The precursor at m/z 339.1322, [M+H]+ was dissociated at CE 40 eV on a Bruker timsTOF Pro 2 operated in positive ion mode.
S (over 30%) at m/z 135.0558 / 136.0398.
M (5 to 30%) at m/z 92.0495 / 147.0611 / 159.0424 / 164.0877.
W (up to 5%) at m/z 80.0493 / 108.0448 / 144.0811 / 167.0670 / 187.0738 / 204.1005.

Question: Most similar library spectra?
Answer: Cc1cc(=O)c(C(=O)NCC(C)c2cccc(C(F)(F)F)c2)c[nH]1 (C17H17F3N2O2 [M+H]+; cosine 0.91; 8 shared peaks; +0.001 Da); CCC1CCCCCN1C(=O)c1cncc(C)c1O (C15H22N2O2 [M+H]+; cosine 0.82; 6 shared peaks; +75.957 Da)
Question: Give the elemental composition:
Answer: C17H17F3N2O2
Question: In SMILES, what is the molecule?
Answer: Cc1cc(=O)c(C(=O)NC(C)Cc2ccccc2C(F)(F)F)c[nH]1
